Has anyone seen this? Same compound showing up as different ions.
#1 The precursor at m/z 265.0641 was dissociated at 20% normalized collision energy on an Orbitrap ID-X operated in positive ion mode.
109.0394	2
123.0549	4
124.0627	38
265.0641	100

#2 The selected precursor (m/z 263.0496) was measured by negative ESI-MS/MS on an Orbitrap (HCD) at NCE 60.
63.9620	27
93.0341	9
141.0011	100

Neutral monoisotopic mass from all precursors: 264.0568 from 265.0641 as [M+H]+; 264.0569 from 263.0496 as [M-H]-.
Formula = C12H12N2O3S
Fragments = from the [M+H]+ precursor, 124.0627 C6H8N2O+, 123.0549 C6H7N2O+
Smiles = COc1ccc(NS(=O)(=O)c2ccccc2)cn1
